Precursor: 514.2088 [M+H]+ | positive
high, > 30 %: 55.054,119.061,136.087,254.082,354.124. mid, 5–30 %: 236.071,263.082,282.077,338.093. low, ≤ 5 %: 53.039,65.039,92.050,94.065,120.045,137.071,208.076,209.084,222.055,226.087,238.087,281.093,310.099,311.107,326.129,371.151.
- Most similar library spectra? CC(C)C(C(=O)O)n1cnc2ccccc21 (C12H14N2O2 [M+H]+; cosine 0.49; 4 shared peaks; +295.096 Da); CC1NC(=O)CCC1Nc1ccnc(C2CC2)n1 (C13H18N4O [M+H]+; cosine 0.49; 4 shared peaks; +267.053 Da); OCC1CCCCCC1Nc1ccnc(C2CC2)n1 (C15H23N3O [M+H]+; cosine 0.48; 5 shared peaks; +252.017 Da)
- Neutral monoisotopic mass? 513.2012
- Elemental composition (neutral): C28H27N5O5
- Which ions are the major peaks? 354.124 C22H16N3O2+; 263.082 C16H11N2O2+; 254.082 C15H12NO3+; 238.087 C15H12NO2+; 236.071 C15H10NO2+; 136.087 C7H10N3+; 119.061 C7H7N2+; 55.054 C4H7+
- Compound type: Benzene and substituted derivatives / Anilides
- Name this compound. Avoralstat
- Structure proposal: C=Cc1cc(C(=O)Nc2ccc(C(=N)N)cc2)c(-c2ccc(C(=O)NCC3CC3)nc2C(=O)O)cc1OC
- MS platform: Orbitrap ID-X
- Energy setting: NCE 60%
